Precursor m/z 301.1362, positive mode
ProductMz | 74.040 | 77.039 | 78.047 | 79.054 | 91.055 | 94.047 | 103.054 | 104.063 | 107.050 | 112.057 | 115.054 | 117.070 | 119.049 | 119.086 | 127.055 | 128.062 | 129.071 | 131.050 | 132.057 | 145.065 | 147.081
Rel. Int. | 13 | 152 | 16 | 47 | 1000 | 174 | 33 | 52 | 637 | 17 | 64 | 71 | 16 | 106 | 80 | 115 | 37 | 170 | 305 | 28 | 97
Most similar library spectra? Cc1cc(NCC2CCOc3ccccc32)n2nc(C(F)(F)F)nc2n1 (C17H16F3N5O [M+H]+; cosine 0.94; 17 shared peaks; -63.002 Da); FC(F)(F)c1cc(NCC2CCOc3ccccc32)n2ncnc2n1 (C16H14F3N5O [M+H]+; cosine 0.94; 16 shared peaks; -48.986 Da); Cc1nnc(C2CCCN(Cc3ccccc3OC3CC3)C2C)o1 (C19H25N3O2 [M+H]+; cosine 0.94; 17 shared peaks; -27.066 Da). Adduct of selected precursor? [M+H]+. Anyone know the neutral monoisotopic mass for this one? 300.1285. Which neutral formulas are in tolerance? C14H18F2N2O3 (+1.2 ppm), C12H15F3N6 (-7.0 ppm), C22H17F (-8.3 ppm); 36 CHNOPSFCl formulas within 10 ppm. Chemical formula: C14H18F2N2O3. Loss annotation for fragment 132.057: C5H11F2N2O2. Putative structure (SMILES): O=C(NCC1CCOc2ccccc21)NCC(F)(F)CO. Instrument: Bruker timsTOF Pro 2. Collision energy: 60 eV. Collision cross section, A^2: 161.2.
